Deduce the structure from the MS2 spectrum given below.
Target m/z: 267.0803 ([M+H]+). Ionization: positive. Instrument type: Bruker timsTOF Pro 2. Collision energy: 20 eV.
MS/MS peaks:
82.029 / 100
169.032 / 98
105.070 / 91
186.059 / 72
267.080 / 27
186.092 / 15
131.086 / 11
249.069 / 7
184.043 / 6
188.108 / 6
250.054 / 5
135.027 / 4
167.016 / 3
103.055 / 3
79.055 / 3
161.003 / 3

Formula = C12H14N2O3S
Smiles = CCc1ccccc1S(=O)(=O)NCc1cocn1
Name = 2-ethyl-N-[(1,3-oxazol-4-yl)methyl]benzene-1-sulfonamide
